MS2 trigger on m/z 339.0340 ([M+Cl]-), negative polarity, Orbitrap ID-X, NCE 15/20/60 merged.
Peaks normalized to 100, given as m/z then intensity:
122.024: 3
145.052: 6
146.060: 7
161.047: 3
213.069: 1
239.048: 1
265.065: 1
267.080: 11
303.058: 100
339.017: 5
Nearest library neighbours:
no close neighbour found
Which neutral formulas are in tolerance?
C12H17ClN2O3S (-0.8 ppm), C9H20O7S2 (-1.5 ppm), C7H18Cl2N6OS (+2.0 ppm), C8H15F3N4OS2 (+2.2 ppm); 36 CHNOPSFCl formulas within 5 ppm
Which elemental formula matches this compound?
C12H17ClN2O3S
Q: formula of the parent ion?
C12H17Cl2N2O3S-
Which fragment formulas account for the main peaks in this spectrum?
303.058 C12H16ClN2O3S-; 267.080 C12H15N2O3S-
What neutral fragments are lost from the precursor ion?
ClH (hydrogen chloride) to 303.058
Rings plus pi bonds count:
5
Structure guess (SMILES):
CC(C)NS(=O)(=O)c1ccc(NC(=O)C(C)Cl)cc1
